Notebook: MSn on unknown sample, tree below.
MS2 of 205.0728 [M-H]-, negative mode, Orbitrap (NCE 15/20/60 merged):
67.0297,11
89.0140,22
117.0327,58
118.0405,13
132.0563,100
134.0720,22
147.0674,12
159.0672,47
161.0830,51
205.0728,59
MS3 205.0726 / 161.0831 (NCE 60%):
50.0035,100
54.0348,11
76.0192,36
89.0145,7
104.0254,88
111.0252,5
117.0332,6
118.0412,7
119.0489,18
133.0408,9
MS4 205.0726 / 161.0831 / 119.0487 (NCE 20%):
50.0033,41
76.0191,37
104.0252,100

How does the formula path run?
C9H9N4O2-, minus CO2 gives C8H9N4-, minus C2H4N gives C6H5N3-
formula: C9H10N4O2
smiles: Cn1cc(-c2ccn(CC(=O)O)n2)cn1
